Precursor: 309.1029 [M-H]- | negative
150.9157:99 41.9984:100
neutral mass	310.1100
formula	C13H18N4O3S
instrument	Orbitrap ID-X
collision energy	60% (normalized)
